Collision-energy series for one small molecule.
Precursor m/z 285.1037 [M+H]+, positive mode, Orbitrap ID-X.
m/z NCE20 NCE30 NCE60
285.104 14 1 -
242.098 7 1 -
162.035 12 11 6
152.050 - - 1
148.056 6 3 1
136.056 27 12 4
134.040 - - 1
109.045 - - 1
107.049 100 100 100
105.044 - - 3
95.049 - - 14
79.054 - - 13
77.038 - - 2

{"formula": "C16H13FN2O2", "smiles": "O=C(NCc1cccc(O)c1)c1cc2cc(F)ccc2[nH]1"}
